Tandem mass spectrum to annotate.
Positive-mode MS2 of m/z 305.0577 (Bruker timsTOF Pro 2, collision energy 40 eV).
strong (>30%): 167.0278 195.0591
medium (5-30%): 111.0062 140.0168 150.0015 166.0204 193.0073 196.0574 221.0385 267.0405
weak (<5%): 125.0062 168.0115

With [M+H]+ as the ion type, we get M = 305.0577 - 1.0073 = 304.0504.
Taking C12H11F3N2O2S from the 74 candidates at 10 ppm (+3.6 ppm error, RDBE 7).
Diagnostic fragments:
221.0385 C10H9N2O2S+, loss of C2H3F3
195.0591 C9H11N2OS+, loss of C3HF3O
193.0073 C8H5N2O2S+, loss of C4H7F3
167.0278 C7H7N2OS+, loss of C5H5F3O
111.0062 C3H2F3O+, loss of C9H10N2OS
Fragment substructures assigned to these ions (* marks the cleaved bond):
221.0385 *C(=O)Nc1nc2ccc(OCC)cc2s1
195.0591 *Nc1nc2ccc(OCC)cc2s1
193.0073 *Oc1ccc2nc(NC(*)=O)sc2c1
167.0278 *Nc1nc2ccc(O*)cc2s1
Identified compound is N-(6-ethoxy-1,3-benzothiazol-2-yl)-3,3,3-trifluoropropanamide; C12H11F3N2O2S; c1cc2nc(NC(=O)CC(F)(F)F)sc2cc1OCC
